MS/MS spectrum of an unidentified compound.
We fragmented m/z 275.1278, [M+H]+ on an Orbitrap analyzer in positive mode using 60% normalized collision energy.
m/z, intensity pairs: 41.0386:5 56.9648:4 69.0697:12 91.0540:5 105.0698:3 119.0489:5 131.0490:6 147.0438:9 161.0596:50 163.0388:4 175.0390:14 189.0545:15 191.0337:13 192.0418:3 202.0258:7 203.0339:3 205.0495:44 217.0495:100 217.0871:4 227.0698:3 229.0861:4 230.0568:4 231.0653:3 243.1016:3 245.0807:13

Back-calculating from [M+H]+, 275.1278 - 1.0073 yields a neutral mass of 274.1205 Da.
13 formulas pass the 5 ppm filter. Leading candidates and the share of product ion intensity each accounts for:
C16H18O4 +0.1 ppm, 96%
C7H20FN4O4P -0.4 ppm, 94%
C14H20F2OS +0.8 ppm, 78%
C8H20ClFN4O3 -1.0 ppm, 63%
C9H18N6O2S -2.4 ppm, 66%
Parsimony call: C16H18O4 (+0.1 ppm, RDBE 8) beats C7H20FN4O4P, which covers the fragments equally but needs more heteroatom kinds.
Fragment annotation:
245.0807 C14H13O4+, loss of C2H6
217.0495 C12H9O4+, loss of C4H10
205.0495 C11H9O4+, loss of C5H10
191.0337 C10H7O4+, loss of C6H12
189.0545 C11H9O3+, loss of C5H10O
175.0390 C10H7O3+, loss of C6H12O
161.0596 C10H9O2+, loss of C6H10O2
Substructures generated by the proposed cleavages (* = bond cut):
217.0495 *Cc1c(OC)cc2oc(=O)ccc2c1OC
205.0495 *c1c(OC)cc2oc(=O)ccc2c1OC
Pathway, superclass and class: Shikimates and Phenylpropanoids > Coumarins > Simple coumarins
Most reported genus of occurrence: Toddalia
Spectrum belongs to Toddaculin (C16H18O4); structure given as c12ccc(=O)oc1cc(OC)c(CC=C(C)C)c2OC.
